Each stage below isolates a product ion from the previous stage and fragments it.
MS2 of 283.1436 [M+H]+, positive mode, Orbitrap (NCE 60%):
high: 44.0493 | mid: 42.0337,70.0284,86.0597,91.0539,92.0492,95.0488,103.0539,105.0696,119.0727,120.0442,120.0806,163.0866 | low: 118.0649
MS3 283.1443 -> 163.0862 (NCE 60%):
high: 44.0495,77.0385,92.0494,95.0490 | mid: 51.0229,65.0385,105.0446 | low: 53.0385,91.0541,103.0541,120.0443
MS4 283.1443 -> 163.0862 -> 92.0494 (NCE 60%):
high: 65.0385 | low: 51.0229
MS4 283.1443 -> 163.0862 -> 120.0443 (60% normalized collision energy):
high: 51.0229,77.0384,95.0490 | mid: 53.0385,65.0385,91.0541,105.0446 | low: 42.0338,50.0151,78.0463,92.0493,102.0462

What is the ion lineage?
C17H19N2O2+ -(C8H8O)-> C9H11N2O+ -(C3H5NO)-> C6H6N+
C17H19N2O2+ -(C8H8O)-> C9H11N2O+ -(C2H5N)-> C7H6NO+
FORMULA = C17H18N2O2
SMILES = O=C(Nc1ccccc1)N1CCOCC1c1ccccc1
